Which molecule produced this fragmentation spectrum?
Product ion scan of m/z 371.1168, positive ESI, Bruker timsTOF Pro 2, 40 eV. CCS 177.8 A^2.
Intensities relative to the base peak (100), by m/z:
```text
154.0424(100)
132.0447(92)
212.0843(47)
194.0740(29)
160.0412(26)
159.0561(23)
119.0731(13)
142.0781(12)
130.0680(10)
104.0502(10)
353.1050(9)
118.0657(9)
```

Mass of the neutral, [M+H]+ basis: 371.1168 - 1.0073 = 370.1095 Da
Got 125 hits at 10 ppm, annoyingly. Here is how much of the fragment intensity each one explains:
C17H20ClFN2O4 -0.1 ppm, 100%
C18H18N4O3S -1.2 ppm, 100%
C15H16F2N4O5 +1.7 ppm, 100%
C20H19ClN2O3 +3.0 ppm, 97%
Both C20H19ClN2O3 and C18H18N4O3S account for the product ions equally. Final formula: C20H19ClN2O3 (+3.0 ppm, RDBE 12).
Interpretation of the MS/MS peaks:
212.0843 C11H15ClNO+, loss of C9H5NO2
194.0740 C11H13ClN+, loss of C9H7NO3
160.0412 C9H6NO2+, loss of C11H14ClNO
159.0561 C9H7N2O+, loss of C11H13ClO2
154.0424 C8H9ClN+, loss of C12H11NO3
142.0781 C11H10+, loss of C9H10ClN2O3
132.0447 C8H6NO+, loss of C12H14ClNO2
119.0731 C8H9N+, loss of C12H11ClNO3
104.0502 C7H6N+, loss of C13H14ClNO3
Rough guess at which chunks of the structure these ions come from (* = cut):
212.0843 *N1CC(c2cccc(Cl)c2)OCC1C
160.0412 *C(=O)Cc1noc2ccccc12
132.0447 *Cc1noc2ccccc12
Correct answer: CC1COC(c2cccc(Cl)c2)CN1C(=O)Cc1noc2ccccc12 with formula C20H19ClN2O3
